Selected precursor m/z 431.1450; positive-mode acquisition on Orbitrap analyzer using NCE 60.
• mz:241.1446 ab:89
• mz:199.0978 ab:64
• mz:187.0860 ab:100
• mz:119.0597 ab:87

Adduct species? [M]+
exact_mass_neutral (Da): 431.1450
Empirical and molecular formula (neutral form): C20H25N5O2S2
Key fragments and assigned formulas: 241.1446 C14H17N4+; 199.0978 C11H11N4+; 119.0597 C7H7N2+
